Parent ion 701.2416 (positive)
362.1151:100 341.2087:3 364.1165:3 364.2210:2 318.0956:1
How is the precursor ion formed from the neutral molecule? [2M+Na]+. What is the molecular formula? C15H21N3O4S. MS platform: Bruker timsTOF Pro 2. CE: 40 eV. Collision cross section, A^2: 254.6.
